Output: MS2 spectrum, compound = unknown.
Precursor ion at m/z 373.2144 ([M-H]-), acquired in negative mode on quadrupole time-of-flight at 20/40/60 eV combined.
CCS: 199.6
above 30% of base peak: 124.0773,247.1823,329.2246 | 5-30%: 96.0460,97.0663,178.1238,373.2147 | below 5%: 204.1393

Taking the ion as [M-H]-, the neutral mass is 373.2144 + 1.0073 = 374.2217 Da.
Note: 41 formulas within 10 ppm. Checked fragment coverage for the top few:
C18H31FN2O5 -0.1 ppm, 100%
C14H30N8O2S +1.2 ppm, 100%
C21H30N2O4 +3.0 ppm, 100%
Parsimony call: C21H30N2O4 (+3.0 ppm, RDBE 8) beats C18H31FN2O5, which covers the fragments equally but needs more heteroatom kinds.
Here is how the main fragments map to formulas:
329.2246 C20H29N2O2-, loss of carbon dioxide (CO2)
247.1823 C15H23N2O-, loss of C6H6O3
204.1393 C13H18NO-, loss of C8H11NO3
178.1238 C11H16NO-, loss of C10H13NO3
124.0773 C7H10NO-, loss of C14H19NO3
96.0460 C5H6NO-, loss of C16H23NO3
Fragment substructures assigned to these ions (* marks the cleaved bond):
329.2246 *C1(C(=O)N2CCN(C(=O)C34CC5CC(CC(C5)C3)C4)CC2)CCC1
247.1823 *N1CCN(C(=O)C23CC4CC(CC(C4)C2)C3)CC1
178.1238 *N(*)C(=O)C12CC3CC(CC(C3)C1)C2
Our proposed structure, O=C(N1CCN(C(=O)C2(C(=O)O)CCC2)CC1)C12CC3CC(CC(C3)C1)C2, matches the formula C21H30N2O4.
